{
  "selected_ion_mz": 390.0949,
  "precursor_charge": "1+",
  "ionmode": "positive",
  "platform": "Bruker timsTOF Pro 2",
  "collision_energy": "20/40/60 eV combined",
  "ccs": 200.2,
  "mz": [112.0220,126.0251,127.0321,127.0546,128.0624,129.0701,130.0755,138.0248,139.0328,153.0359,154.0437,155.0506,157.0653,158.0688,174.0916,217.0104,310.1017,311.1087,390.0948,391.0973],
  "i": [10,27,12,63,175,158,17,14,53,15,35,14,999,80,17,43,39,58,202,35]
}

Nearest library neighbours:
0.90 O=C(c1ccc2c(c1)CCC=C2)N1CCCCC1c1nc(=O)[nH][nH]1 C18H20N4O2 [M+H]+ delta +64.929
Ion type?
[M+H]+
Which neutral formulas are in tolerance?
C18H19N3O3S2 (+2.2 ppm), C21H15F4NS (+3.8 ppm), C13H20ClN7OS2 (+4.4 ppm); 159 CHNOPSFCl formulas within 10 ppm
Neutral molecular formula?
C18H19N3O3S2
What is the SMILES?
CS(=O)(=O)Nc1nc2c(s1)CN(C(=O)c1ccc3c(c1)CCC=C3)CC2
